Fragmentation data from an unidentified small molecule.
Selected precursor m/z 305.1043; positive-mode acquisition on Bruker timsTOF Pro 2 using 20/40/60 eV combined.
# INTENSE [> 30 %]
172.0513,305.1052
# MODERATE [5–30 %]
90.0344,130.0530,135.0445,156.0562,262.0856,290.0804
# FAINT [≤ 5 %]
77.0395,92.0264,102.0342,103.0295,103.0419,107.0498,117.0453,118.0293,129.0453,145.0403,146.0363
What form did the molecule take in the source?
[M+H]+
Precursor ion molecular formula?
C17H13N4O2+
Top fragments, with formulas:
290.0804 C16H10N4O2+, 130.0530 C8H6N2+, 117.0453 C7H5N2+
Loss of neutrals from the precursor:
CH3 (a methyl radical) to 290.0804
Are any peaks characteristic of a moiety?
77.0395 = phenyl
Which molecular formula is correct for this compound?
C17H12N4O2
Equivalents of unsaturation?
14
SMILES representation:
c1cc2nccnc2cc1-c1noc(-c2ccc(OC)cc2)n1
